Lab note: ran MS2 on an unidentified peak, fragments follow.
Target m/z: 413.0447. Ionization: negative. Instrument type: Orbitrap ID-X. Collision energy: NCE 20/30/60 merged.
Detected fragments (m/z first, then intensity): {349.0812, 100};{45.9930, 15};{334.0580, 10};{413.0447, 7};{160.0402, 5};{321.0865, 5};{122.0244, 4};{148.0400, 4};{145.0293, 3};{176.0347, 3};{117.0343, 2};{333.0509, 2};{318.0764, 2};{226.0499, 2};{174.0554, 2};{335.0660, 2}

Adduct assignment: [M-H]-
What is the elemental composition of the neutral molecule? C19H14N2O7S
Predicted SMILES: O=C1C(=Cc2ccc([N+](=O)[O-])cc2)CS(=O)(=O)CC1=Cc1ccc([N+](=O)[O-])cc1
